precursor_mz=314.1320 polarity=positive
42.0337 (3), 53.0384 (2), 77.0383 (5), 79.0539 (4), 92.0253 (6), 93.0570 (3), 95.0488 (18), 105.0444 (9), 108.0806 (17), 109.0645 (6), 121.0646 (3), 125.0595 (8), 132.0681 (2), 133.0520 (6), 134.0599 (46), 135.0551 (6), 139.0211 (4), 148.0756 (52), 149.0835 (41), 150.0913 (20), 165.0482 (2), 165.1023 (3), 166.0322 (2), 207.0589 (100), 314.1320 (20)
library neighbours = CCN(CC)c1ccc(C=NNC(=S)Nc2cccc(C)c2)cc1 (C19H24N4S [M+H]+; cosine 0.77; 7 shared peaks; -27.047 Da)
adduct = [M+H]+
formula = C17H19N3OS
diagnostic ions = 77.0383 = phenyl
smiles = COc1ccc(C(C)=NNC(=S)Nc2cccc(C)c2)cc1
instrument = Orbitrap ID-X
collision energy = stepped or merged NCE 20/30/60
